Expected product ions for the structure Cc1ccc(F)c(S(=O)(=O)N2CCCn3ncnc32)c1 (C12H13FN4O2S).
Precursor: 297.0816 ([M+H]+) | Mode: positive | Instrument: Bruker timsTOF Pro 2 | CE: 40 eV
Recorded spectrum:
# m/z;intensidade
70.040;0.032
82.040;0.063
84.056;0.047
96.056;0.069
97.064;0.127
109.052;0.132
123.067;1.000
124.075;0.656
205.089;0.020
297.082;0.023
